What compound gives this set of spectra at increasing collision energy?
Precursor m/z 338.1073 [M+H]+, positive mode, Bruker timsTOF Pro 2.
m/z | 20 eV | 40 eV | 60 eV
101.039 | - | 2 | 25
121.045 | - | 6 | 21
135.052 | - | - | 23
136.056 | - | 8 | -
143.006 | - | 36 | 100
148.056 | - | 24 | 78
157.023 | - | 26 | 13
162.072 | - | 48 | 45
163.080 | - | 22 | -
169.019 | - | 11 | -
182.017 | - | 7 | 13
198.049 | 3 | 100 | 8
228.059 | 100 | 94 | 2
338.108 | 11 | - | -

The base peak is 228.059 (C11H12ClFNO+) when the collision energy is low and 143.006 (C7H5ClF+) when it is high.
{"fragments": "228.059 C11H12ClFNO+; 198.049 C10H10ClFN+; 182.017 C9H6ClFN+; 163.080 C10H10FN+; 162.072 C10H9FN+; 157.023 C8H7ClF+; 148.056 C9H7FN+; 143.006 C7H5ClF+", "formula": "C16H17ClFN3O2", "smiles": "c1cc(C2CN(Cc3noc(C4CC4)n3)CCO2)c(Cl)cc1F"}
